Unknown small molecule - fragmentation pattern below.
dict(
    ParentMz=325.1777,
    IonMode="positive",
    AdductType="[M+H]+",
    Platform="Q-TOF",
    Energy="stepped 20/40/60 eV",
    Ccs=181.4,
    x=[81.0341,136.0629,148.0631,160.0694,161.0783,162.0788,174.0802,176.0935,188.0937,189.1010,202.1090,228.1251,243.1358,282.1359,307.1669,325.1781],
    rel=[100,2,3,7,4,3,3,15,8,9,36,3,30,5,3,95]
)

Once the [M+H]+ adduct is accounted for, M = 325.1777 - 1.0073 = 324.1704 Da.
formula_candidates=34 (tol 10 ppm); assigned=C17H20N6O; error=+1.7 ppm; rdbe=11
Subformula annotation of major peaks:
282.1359 C15H16N5O+, loss of C2H5N
243.1358 C12H15N6+, loss of C5H6O
228.1251 C12H14N5+, loss of C5H7NO
202.1090 C10H12N5+, loss of C7H9NO
188.0937 C9H10N5+, loss of C8H11NO
176.0935 C8H10N5+, loss of C9H11NO
162.0788 C7H8N5+, loss of C10H13NO
81.0341 C5H5O+, loss of C12H16N6
Candidate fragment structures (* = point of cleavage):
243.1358 *N1CCN(c2ncnc3c2ncn3C2CC2)CC1
228.1251 *CCN(CC*)c1ncnc2c1ncn2C1CC1
176.0935 *N(*)c1ncnc2c1ncn2C1CC1
81.0341 *Cc1ccco1
In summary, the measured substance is c1coc(CN2CCN(c3ncnc4c3ncn4C3CC3)CC2)c1, of composition C17H20N6O.
